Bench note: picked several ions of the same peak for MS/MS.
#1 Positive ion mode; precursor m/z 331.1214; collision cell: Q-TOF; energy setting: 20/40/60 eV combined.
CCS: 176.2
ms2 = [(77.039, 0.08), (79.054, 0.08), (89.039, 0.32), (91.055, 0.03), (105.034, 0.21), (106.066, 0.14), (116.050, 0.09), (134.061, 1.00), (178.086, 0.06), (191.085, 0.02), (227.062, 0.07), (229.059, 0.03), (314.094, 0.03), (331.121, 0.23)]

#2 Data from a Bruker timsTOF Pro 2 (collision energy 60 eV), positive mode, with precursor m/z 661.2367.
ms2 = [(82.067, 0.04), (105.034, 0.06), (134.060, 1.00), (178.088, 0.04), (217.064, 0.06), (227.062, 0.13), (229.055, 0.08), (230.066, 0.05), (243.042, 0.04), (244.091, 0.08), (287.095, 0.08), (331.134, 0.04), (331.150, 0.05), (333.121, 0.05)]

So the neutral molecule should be 330.1141 from 331.1214 as [M+H]+, 330.1147 from 661.2367 as [2M+H]+.
1. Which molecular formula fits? C18H19ClN2O2
2. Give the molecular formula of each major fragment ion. from the [2M+H]+ precursor, 287.095 C16H16ClN2O+, 244.091 C15H15ClN+, 178.088 C10H12NO2+, 134.060 C8H8NO+, 105.034 C7H5O+
3. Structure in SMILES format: NCc1ccc(C(=O)N2CCOC(c3ccccc3Cl)C2)cc1
